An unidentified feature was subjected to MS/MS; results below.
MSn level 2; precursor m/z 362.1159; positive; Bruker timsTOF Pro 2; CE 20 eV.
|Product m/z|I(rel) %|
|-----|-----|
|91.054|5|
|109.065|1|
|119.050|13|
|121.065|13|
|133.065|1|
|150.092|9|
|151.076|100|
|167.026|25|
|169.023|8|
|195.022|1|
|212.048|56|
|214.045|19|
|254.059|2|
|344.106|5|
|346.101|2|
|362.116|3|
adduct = [M+H]+
formula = C19H20ClNO4
smiles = c12c(cc(Cl)cc1CC(=O)NC(CO)c1ccccc1OC)CCO2
